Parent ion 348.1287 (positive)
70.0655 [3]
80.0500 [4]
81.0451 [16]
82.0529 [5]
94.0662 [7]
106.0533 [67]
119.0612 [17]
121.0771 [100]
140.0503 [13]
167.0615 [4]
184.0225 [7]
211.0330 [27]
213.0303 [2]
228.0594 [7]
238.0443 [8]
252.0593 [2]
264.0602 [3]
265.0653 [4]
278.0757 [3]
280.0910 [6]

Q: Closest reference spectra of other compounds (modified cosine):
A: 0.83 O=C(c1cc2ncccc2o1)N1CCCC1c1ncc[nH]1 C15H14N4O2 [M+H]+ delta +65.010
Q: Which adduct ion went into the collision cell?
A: [M+H]+
Q: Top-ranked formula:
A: C19H17N5S
Q: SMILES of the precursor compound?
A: c1ccc(-c2csc3ncnc(N4CCCC4c4ncc[nH]4)c23)cc1
Q: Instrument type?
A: Bruker timsTOF Pro 2
Q: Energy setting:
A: 60 eV
Q: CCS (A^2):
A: 177.6
